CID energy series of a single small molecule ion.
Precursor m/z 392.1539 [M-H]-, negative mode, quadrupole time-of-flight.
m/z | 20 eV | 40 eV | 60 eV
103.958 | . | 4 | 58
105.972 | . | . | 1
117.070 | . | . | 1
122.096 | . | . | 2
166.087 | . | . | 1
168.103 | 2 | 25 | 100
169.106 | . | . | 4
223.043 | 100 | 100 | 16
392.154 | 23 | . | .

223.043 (C11H11O3S-) rules the low-energy spectrum, and 168.103 (C9H14NO2-) rules the high-energy one.
Question: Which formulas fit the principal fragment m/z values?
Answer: 223.043 C11H11O3S-, 168.103 C9H14NO2-, 103.958 C2O3S-
Question: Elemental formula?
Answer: C20H27NO5S
Question: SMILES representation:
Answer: C1(C(=O)O)CC2CCCCC2N1C(=O)CS(=O)(=O)CCCc1ccccc1
